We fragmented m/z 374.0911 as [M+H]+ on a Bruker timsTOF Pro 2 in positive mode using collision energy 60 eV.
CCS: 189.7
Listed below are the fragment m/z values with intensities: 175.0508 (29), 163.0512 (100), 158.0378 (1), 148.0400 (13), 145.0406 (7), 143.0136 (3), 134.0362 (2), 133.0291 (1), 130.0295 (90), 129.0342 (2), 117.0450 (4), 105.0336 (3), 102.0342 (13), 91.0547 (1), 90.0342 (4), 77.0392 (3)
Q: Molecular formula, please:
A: C18H16ClN3O4
Q: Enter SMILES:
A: c1(=O)[nH]n(CCC(=O)Nc2cc(Cl)ccc2OC)c(=O)c2ccccc12
